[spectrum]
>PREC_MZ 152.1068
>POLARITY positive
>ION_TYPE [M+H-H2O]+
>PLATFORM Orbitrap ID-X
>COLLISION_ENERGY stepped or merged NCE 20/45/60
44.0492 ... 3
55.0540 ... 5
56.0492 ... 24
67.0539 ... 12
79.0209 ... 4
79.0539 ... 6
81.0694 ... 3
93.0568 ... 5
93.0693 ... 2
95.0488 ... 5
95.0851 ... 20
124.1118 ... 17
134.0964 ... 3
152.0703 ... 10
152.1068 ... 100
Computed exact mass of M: 169.1103. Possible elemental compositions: C9H15NO2 (-1.1 ppm). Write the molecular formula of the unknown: C9H15NO2. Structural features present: carboxylic acid, secondary amine, piperidine. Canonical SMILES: O=C(O)C1C2CCCC1CNC2.
